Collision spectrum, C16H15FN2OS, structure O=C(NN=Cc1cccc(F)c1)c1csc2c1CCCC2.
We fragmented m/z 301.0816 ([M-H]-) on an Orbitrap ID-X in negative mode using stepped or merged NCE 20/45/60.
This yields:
301.0815 (100, C16H14FN2OS-), 41.9980 (23, CNO-), 162.0372 (20, C9H8NS-), 137.0421 (9, C8H9S-), 95.0295 (5, C6H4F-), 205.0432 (4, C10H9N2OS-), 135.0244 (4), 273.0748 (4), 180.0480 (3, C9H10NOS-)
